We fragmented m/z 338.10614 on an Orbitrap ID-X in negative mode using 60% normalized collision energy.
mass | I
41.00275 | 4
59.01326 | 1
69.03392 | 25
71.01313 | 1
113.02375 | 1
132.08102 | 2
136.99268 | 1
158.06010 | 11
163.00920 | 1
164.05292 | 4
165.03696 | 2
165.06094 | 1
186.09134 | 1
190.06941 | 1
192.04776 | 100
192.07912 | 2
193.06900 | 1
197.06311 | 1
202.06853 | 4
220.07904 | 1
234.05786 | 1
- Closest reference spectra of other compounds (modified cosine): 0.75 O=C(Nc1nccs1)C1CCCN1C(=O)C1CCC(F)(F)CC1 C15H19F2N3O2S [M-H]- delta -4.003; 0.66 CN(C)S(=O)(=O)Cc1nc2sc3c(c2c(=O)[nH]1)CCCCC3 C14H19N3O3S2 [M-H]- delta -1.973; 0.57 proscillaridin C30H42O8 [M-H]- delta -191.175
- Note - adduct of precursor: [M-H]-
- What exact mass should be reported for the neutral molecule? 339.1140
- Formula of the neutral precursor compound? C16H21NO5S
- Product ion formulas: 202.06853 C12H12NS-; 192.04776 C10H10NOS-; 69.03392 C4H5O-
- Structure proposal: COC(=O)c1c(NC(=O)CCCC(=O)O)sc2c1CCCCC2
